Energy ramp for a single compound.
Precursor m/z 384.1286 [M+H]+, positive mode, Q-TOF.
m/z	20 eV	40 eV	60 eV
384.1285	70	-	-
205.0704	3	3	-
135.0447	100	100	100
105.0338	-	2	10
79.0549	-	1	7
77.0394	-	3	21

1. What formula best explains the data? C16H16F3N5O3
2. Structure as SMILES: c1(CNC(=O)CN2CCn3c(nnc3C(F)(F)F)C2)ccc2c(c1)OCO2
